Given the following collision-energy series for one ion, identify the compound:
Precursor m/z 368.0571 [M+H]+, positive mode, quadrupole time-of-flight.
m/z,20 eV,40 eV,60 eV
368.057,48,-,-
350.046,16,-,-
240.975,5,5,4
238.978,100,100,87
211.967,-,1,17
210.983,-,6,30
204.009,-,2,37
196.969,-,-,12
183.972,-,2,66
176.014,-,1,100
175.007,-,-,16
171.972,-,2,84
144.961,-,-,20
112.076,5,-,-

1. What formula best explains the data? C16H15Cl2N3O3
2. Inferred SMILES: n1cc(C(=O)N2CCCC(C(=O)O)C2)cn1-c1ccc(Cl)cc1Cl
3. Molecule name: 1-[1-(2,4-dichlorophenyl)-1H-pyrazole-4-carbonyl]piperidine-3-carboxylic acid
